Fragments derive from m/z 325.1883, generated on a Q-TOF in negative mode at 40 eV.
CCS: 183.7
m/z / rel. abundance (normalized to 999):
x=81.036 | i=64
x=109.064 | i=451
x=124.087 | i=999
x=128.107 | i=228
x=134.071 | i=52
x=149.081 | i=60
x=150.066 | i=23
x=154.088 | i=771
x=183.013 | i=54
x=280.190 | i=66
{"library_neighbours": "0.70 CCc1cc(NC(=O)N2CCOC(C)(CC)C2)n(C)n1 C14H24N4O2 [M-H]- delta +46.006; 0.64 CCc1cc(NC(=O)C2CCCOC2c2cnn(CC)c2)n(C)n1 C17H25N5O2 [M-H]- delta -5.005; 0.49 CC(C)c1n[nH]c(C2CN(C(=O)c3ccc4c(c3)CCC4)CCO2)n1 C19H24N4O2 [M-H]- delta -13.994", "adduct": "[M+HCOO]-", "formula": "C14H24N4O2", "fragments": "154.088 C8H12NO2-; 124.087 C6H10N3-; 109.064 C7H9O-", "groups": "alcohol; urea; pyrazole", "smiles": "CCc1nn(C)cc1NC(=O)NCC1(O)CCCCC1"}
